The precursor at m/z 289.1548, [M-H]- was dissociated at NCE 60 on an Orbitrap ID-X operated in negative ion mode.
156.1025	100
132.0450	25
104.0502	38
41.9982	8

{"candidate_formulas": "C11H22F4N2O2 (+1.2 ppm), C14H24F2N2S (-2.6 ppm), C16H25ClF2 (+2.7 ppm), C16H22N2O3 (-3.3 ppm); 7 CHNOPSFCl formulas within 5 ppm", "formula": "C16H22N2O3", "fragments": "156.1025 C8H14NO2-, 132.0450 C8H6NO-, 104.0502 C7H6N-, 41.9982 CNO-", "smiles": "C(Cc1cccnc1)C(=O)N1CCCC(CCC(=O)O)C1"}
